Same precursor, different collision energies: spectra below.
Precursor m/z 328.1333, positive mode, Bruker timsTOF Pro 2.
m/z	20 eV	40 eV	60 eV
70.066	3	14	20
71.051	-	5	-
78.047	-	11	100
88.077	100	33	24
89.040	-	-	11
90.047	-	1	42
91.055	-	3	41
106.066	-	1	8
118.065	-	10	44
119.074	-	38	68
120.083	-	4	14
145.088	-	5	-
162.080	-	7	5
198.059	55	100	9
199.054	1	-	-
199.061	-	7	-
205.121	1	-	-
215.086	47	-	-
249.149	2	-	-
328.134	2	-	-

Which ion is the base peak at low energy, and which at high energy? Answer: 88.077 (C4H10NO+) and 78.047 (C6H6+), respectively.
1. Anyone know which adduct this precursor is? [M+H]+
2. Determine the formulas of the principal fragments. 215.086 C9H15N2O2S+, 198.059 C9H12NO2S+, 119.074 C8H9N+, 118.065 C8H8N+, 91.055 C7H7+, 90.047 C7H6+, 89.040 C7H5+, 88.077 C4H10NO+
3. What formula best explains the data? C14H21N3O4S
4. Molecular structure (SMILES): CN(c1cccc(CNC(=O)NC2CC(O)C2)c1)S(C)(=O)=O
